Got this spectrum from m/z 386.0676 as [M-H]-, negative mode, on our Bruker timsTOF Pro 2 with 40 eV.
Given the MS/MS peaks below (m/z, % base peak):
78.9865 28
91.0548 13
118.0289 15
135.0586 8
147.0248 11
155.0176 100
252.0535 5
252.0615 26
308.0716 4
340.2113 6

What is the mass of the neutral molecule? 387.0752. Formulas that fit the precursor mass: C17H16F3NO4S (-0.9 ppm), C17H14ClN5O4 (+3.7 ppm), C11H21N3O8S2 (-5.5 ppm), C14H16Cl2FN7O (-7.4 ppm); 163 CHNOPSFCl formulas within 10 ppm. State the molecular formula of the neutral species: C17H16F3NO4S. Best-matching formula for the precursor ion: C17H15F3NO4S-. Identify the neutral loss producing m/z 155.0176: C10H8F3NO2. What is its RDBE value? 9. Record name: 2-methanesulfonyl-N-{[4-(2,2,2-trifluoroethoxy)phenyl]methyl}benzamide. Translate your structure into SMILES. O=S(C)(=O)c1ccccc1C(=O)NCc1ccc(OCC(F)(F)F)cc1.
